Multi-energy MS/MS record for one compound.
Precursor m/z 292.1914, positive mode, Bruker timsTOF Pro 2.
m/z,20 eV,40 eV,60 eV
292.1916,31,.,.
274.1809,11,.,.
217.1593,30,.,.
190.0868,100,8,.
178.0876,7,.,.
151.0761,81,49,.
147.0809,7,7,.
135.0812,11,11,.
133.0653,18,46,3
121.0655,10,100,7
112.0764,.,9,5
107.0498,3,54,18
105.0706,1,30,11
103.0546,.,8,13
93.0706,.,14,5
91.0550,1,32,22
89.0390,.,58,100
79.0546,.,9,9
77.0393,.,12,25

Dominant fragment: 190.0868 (C11H12NO2+) at low energy, 89.0390 (C7H5+) at high energy.
adduct: [M+H]+
fragments: 274.1809 C17H24NO2+; 190.0868 C11H12NO2+; 151.0761 C9H11O2+; 135.0812 C9H11O+; 133.0653 C9H9O+; 121.0655 C8H9O+; 107.0498 C7H7O+; 105.0706 C8H9+
formula: C17H25NO3
smiles: CC(Oc1cccc(CO)c1)C(=O)N1CC(C)(C)C1(C)C
name: 2-[3-(hydroxymethyl)phenoxy]-1-(2,2,3,3-tetramethylazetidin-1-yl)propan-1-one
